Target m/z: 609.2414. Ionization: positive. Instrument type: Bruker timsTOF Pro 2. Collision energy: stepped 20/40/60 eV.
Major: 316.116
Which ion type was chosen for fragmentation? [2M+Na]+. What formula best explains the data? C15H19NO5. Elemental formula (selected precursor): C30H38N2NaO10+. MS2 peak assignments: 316.116 C15H19NNaO5+.
